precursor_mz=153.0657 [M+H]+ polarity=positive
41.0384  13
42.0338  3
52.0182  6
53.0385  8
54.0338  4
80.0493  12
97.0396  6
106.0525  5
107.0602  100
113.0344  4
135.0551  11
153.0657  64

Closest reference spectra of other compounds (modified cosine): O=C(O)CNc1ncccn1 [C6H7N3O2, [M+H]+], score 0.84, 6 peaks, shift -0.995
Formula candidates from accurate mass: C7H8N2O2 (-1.0 ppm)
Which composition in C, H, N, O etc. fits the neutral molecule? C7H8N2O2
What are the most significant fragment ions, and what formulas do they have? 135.0551 C7H7N2O+; 113.0344 C4H5N2O2+; 107.0602 C6H7N2+; 106.0525 C6H6N2+; 97.0396 C4H5N2O+; 52.0182 C3H2N+; 41.0384 C3H5+
Neutral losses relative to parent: H2O (water) to 135.0551, CH2O2 (formic acid (or H2O + CO)) to 107.0602
What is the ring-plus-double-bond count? 5
Assigned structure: C=CCn1ccnc1C(=O)O
Which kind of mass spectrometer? Orbitrap ID-X, MSn scans merged into one pseudo-MS2
Collision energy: stepped or merged NCE 20/30/40/60
